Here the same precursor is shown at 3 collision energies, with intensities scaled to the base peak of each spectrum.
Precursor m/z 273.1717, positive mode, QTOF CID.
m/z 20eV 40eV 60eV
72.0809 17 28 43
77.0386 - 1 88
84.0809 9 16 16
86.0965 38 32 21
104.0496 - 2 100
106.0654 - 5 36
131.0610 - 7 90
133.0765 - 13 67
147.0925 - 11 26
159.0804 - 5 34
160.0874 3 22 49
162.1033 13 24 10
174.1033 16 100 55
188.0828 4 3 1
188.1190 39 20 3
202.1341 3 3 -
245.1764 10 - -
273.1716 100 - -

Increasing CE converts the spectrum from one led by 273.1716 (C15H21N4O+) to one led by 104.0496 (C7H6N+).
- Precursor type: [M+H]+
- Proposed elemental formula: C15H20N4O
- Compound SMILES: CCN1CCCN(c2nc(C)cc(C)c2C#N)CC1=O
